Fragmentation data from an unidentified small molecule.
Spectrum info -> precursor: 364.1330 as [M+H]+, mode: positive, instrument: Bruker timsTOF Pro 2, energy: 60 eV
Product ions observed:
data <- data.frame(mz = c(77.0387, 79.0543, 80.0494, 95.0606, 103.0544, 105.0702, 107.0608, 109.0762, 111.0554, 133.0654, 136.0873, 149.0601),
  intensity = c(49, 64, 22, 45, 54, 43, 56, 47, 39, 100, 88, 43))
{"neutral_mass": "363.1253", "precursor_ion": "C17H22N3O4S+", "fragments": "136.0873 C7H10N3+; 133.0654 C9H9O+; 79.0543 C6H7+", "diagnostic_ions": "77.0387 = phenyl", "formula": "C17H21N3O4S", "rdbe": "9", "groups": "sulfonamide; benzene ring; morpholine; pyrazole", "smiles": "CC1Cc2cc(S(=O)(=O)N3CCOC(c4cnn(C)c4)C3)ccc2O1"}
